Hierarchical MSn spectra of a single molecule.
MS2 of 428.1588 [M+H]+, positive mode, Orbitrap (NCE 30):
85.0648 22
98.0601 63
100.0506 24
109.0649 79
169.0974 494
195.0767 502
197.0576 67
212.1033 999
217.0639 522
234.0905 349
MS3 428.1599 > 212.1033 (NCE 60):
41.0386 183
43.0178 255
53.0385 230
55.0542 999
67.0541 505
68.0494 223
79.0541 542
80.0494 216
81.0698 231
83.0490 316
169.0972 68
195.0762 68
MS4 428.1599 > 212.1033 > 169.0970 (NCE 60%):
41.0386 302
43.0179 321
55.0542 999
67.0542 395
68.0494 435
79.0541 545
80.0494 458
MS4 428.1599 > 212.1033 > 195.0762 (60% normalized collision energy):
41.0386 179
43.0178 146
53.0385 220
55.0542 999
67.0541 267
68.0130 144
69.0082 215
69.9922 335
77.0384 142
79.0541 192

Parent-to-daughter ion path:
C20H22F4N3O3+ -(C11H8F4)-> C9H14N3O3+ -(CHNO)-> C8H13N2O2+
C20H22F4N3O3+ -(C11H8F4)-> C9H14N3O3+ -(H3N)-> C9H11N2O3+
Suggest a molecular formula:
C20H21F4N3O3
2D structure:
O=C(NCC1(c2cc(F)cc(C(F)(F)F)c2)CC1)Nc1cc(C2CCOCC2)on1
